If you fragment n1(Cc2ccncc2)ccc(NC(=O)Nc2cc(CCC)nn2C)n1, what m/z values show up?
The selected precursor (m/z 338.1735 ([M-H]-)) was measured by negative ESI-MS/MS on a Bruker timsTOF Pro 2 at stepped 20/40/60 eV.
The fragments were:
81.032: 38; 94.041: 4; 123.079: 39; 138.103: 100; 173.083: 25; 199.061: 20; 338.175: 2
Ion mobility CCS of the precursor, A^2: 220.1
